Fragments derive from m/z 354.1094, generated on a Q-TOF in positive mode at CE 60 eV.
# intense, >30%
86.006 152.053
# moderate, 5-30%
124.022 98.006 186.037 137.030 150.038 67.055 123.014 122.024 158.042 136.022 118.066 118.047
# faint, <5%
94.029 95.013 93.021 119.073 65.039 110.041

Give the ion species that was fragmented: [M+H]+
Formula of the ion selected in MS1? C16H18F2N3O2S+
From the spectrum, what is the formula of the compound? C16H17F2N3O2S
Give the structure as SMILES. O(CC(F)F)c1ccc(C(=O)NC2(c3nccs3)CCCC2)cn1
